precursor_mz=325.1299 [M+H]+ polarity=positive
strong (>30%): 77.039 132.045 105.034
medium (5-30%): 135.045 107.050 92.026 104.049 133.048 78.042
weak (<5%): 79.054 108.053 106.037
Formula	C17H16N4O3
Smiles	COc1ccc(-c2nc(CNc3ccccc3C(N)=O)no2)cc1
Instrument	Bruker timsTOF Pro 2
Collision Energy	60 eV
Ccs	173.2
